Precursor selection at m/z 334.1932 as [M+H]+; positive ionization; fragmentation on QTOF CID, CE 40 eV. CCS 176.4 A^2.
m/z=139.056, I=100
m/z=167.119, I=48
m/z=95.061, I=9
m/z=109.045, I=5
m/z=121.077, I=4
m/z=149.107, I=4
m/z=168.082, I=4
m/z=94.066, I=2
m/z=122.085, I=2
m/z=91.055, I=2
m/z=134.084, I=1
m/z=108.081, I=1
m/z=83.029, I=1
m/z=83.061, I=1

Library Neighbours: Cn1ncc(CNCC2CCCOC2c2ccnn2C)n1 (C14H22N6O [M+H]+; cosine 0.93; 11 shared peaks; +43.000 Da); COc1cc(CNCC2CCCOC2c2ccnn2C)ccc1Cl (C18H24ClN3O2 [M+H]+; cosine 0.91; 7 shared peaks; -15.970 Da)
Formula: C18H24FN3O2
Fragments: 168.082 C9H11FNO+, 149.107 C9H13N2+, 139.056 C8H8FO+, 121.077 C7H9N2+, 109.045 C7H6F+, 95.061 C5H7N2+
Diagnostic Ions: 109.045 = fluorobenzyl
Smiles: c1(OC)ccc(F)c(CNCC2CCCOC2c2cnn(C)c2)c1
